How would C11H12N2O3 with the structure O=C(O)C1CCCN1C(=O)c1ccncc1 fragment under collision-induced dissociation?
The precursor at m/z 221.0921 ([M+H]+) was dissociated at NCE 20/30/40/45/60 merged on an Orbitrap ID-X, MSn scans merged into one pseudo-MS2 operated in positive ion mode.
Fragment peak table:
ABUNDANT (30-100%)	80.0493 [C5H6N+],177.1022 [C10H13N2O+],221.0921 [C11H13N2O3+]
LESS ABUNDANT (5-30%)	70.0650 [C4H8N+],79.0415 [C5H5N+],93.0572,94.0650,108.0442 [C6H6NO+],120.0807,121.0759 [C7H9N2+],149.0709 [C8H9N2O+],149.1072 [C9H13N2+]
LOW ABUNDANCE (0-5%)	53.0385 [C4H5+],55.0541 [C4H7+],65.0385 [C5H5+],104.0494
